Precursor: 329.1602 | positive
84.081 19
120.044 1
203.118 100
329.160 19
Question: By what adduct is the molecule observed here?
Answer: [M+H]+
Question: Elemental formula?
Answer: C17H20N4O3
Question: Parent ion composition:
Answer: C17H21N4O3+
Question: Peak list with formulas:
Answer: 203.118 C12H15N2O+; 84.081 C5H10N+
Question: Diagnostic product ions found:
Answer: 84.081 = tetrahydropyridinium (piperidine type)
Question: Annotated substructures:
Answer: amide; methoxy; pyridine; piperidine
Question: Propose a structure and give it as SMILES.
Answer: COc1nccnc1OC1CCCN(C(=O)Cc2cccnc2)C1
Question: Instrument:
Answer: Orbitrap ID-X
Question: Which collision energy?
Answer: NCE 15%
